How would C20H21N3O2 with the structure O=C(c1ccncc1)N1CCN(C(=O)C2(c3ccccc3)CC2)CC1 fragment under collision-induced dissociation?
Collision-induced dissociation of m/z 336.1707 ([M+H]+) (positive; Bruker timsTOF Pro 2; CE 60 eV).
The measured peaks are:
high: 79.042,80.050,91.055,94.066,115.055,117.070. mid: 78.034,93.058,106.066,107.037,121.077,128.062,149.072. low: 85.076,96.045,135.056.
